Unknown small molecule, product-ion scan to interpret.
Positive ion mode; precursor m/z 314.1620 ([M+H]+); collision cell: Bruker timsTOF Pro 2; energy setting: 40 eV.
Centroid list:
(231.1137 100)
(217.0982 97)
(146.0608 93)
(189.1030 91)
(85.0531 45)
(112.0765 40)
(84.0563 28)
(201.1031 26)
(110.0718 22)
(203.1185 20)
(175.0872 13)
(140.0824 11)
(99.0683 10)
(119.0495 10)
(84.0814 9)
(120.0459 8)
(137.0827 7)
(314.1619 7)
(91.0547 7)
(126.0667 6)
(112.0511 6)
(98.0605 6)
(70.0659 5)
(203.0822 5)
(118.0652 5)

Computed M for [M+H]+: 314.1620 - 1.0073 = 313.1547
Within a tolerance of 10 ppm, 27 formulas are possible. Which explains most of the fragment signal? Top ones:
C13H20FN5O3 -0.9 ppm, 100%
C14H24N3O3P -2.6 ppm, 99%
C16H19N5O2 +2.7 ppm, 100%
Equal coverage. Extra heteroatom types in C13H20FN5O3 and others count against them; C16H19N5O2 stands (+2.7 ppm, RDBE 10).
Candidate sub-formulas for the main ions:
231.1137 C13H15N2O2+, loss of C3H5N3
217.0982 C12H13N2O2+, loss of C4H7N3
189.1030 C11H13N2O+, loss of C5H7N3O
146.0608 C9H8NO+, loss of C7H12N4O
112.0765 C6H10NO+, loss of C10H10N4O
Rough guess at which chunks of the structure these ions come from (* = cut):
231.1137 *C1CN(CCOc2ccccc2C#N)CCO1
217.0982 *CN(CCO*)CCOc1ccccc1C#N
146.0608 *CCOc1ccccc1C#N
112.0765 *CCN1CCOC(*)C1
The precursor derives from 2-{2-[2-(4-methyl-4H-1,2,4-triazol-3-yl)morpholin-4-yl]ethoxy}benzonitrile (C16H19N5O2), SMILES c1(C#N)ccccc1OCCN1CCOC(c2nncn2C)C1.
